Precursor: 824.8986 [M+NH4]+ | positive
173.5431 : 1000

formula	C18H24I3N3O9
instrument	Orbitrap ID-X
collision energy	stepped or merged NCE 15/20/60
